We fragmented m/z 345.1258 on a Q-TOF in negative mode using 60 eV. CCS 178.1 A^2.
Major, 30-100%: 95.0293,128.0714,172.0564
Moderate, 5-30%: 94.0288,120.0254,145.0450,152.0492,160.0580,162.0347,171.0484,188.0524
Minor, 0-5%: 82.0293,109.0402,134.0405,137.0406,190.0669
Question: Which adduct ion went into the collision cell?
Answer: [M-H]-
Question: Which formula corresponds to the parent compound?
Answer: C18H19FN2O4
Question: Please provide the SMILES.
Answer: CC1(C(=O)O)CCN(C(=O)CCc2ncc(-c3ccc(F)cc3)o2)C1
